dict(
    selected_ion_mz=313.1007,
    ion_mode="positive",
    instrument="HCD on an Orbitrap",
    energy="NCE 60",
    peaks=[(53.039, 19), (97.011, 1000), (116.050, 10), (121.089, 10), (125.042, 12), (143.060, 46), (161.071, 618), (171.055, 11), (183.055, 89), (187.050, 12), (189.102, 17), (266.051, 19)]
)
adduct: [M+H]+
neutral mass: 312.0932
candidate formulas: C17H16N2O2S (+0.6 ppm), C10H16N8S2 (-1.6 ppm), C9H20N4O4S2 (+2.6 ppm), C14H17FN2O3S (-3.1 ppm); 28 CHNOPSFCl formulas within 5 ppm
formula: C17H16N2O2S
smiles: CCOc1ccc2cccc(NC(=O)Cc3cccs3)c2n1
name: N-(2-ethoxyquinolin-8-yl)-2-(thiophen-2-yl)acetamide
